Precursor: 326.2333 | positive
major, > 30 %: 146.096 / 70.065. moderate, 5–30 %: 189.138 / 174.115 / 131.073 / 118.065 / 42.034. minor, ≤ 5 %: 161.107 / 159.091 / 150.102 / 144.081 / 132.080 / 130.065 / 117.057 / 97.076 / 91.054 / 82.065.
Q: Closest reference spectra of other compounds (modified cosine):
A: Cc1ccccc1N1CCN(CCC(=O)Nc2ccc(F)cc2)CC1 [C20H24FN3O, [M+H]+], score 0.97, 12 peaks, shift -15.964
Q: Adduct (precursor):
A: [M+H]+
Q: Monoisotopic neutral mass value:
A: 325.2266
Q: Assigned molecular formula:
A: C19H27N5
Q: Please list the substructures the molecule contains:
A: tertiary amine, aniline nitrogen, benzene ring, piperazine
Q: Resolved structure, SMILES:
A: Cc1ccccc1N1CCN(CCc2nnc3n2CCCC3)CC1
Q: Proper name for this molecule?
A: Dapiprazole
Q: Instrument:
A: Orbitrap ID-X
Q: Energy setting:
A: NCE 60
